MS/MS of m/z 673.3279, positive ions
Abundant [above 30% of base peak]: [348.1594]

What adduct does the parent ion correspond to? [2M+Na]+. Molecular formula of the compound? C17H24FNO4. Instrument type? Bruker timsTOF Pro 2. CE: 60 eV. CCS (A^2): 248.8.
